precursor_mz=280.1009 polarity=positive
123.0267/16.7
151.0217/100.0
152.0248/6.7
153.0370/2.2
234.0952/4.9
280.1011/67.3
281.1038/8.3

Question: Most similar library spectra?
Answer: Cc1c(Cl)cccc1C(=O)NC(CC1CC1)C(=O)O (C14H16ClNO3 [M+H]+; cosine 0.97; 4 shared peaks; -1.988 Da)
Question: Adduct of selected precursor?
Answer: [M+H]+
Question: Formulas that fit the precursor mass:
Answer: C14H17NO3S (+2.5 ppm), C7H17F3N3O3P (-8.4 ppm), C11H21NO3S2 (-9.5 ppm); 24 CHNOPSFCl formulas within 10 ppm
Question: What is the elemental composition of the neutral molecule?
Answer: C14H17NO3S
Question: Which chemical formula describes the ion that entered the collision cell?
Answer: C14H18NO3S+
Question: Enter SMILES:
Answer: CC1(C(=O)O)CCN(C(=O)c2sccc2C2CC2)C1
Question: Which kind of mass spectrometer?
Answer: Bruker timsTOF Pro 2
Question: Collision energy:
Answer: 20 eV
Question: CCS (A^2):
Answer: 160.4
